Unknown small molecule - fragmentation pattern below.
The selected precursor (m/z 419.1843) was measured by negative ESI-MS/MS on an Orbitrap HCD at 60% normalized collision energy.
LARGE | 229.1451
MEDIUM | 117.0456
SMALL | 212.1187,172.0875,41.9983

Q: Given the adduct [M+HCOO]-, what is the neutral mass? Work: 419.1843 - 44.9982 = 374.1861 Da.
5 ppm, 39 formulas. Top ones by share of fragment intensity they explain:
C18H23FN6O2 -1.5 ppm, 100%
C21H22N6O +1.6 ppm, 100%
C19H27N4O2P -2.8 ppm, 100%
Rather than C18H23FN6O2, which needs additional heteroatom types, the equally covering C21H22N6O is selected (+1.6 ppm, RDBE 14).
Candidate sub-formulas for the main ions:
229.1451 C13H17N4-, loss of C9H6N2O3
212.1187 C13H14N3-, loss of C9H9N3O3
117.0456 C7H5N2-, loss of C15H18N4O3
41.9983 CNO-, loss of C21H23N5O2; cyanate
Bond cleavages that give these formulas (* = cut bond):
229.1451 *NC1CCN(C)C(c2nc3ccccc3[nH]2)C1
212.1187 *C1CCN(C)C(c2nc3ccccc3[nH]2)C1
Best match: Glasdegib (C21H22N6O), SMILES C(=O)(Nc1ccc(C#N)cc1)NC1CCN(C)C(c2nc3ccccc3[nH]2)C1
Which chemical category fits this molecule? N-phenylureas
